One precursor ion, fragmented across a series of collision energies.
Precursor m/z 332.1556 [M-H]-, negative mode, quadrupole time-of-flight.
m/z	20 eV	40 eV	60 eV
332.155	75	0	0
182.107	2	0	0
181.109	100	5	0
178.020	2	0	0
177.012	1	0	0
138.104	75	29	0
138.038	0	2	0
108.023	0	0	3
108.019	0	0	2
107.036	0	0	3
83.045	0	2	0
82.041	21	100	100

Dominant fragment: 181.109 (C8H13N4O-) at low energy, 82.041 (C3H4N3-) at high energy.
- Major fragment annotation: 181.109 C8H13N4O-; 138.104 C7H12N3-; 82.041 C3H4N3-
- What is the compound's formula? C16H23N5OS
- Inferred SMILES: CC(C)(C)n1nccc1NC(=O)NCCc1nc2c(s1)CCC2
- What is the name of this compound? 3-(1-tert-butyl-1H-pyrazol-5-yl)-1-(2-{4H,5H,6H-cyclopenta[d][1,3]thiazol-2-yl}ethyl)urea
